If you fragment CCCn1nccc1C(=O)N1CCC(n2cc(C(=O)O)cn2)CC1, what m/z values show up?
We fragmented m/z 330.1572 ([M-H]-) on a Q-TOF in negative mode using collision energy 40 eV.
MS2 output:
[67.032, 100] <C3H3N2->, [82.067, 46] <C5H8N->, [93.045, 7] <C5H5N2->, [108.046, 5] <C6H6NO->,
[109.077, 9] <C6H9N2->, [121.077, 5] <C7H9N2->, [135.055, 8] <C7H7N2O->, [176.083, 11] <C9H10N3O->,
[178.097, 2], [218.128, 5] <C12H16N3O->, [244.121, 12] <C12H14N5O->
Collision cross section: 194.6
